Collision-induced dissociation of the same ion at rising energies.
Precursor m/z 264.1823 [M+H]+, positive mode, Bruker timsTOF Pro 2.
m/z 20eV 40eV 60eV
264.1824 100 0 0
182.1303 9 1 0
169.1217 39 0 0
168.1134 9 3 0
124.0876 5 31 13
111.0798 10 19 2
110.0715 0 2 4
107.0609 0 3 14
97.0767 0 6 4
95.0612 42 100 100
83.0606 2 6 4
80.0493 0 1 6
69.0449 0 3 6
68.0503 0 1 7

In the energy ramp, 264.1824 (C13H22N5O+) starts as the base peak and 95.0612 (C5H7N2+) ends as it.
Suggest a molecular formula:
C13H21N5O
Write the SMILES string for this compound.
COCCn1nc(C)c(NCc2ccnn2C)c1C
